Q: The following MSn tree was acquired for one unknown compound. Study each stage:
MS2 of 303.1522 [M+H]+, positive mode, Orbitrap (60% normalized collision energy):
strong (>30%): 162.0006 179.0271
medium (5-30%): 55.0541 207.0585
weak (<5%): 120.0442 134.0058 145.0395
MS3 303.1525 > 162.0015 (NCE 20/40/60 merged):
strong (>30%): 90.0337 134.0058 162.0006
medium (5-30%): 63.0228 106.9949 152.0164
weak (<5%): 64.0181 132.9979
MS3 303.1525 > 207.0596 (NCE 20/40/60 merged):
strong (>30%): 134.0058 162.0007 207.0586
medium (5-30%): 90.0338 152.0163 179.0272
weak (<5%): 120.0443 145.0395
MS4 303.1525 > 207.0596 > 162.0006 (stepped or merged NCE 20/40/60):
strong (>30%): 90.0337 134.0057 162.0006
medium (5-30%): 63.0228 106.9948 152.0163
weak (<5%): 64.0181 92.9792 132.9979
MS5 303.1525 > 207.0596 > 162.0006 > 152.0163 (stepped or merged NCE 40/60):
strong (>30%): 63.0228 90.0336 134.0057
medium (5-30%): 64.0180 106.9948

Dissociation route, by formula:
C17H23N2OS+ -(C9H19N)-> C8H4NOS+
C17H23N2OS+ -(C7H12)-> C10H11N2OS+ -(C2H7N)-> C8H4NOS+
formula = C17H22N2OS
smiles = CCSc1nc2ccccc2c(=O)n1C1CCC(C)CC1
